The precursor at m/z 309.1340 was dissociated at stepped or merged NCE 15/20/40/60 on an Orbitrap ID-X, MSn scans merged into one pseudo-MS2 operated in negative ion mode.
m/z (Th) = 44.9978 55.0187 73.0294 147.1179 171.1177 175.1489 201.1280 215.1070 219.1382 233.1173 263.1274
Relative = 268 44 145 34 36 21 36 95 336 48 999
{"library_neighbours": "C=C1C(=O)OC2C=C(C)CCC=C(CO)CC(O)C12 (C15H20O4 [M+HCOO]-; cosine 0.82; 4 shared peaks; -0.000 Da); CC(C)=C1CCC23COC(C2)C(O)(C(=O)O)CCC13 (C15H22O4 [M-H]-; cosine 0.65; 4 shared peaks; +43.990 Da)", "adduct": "[M+HCOO]-", "neutral_mass": "264.1362", "formula": "C15H20O4"}
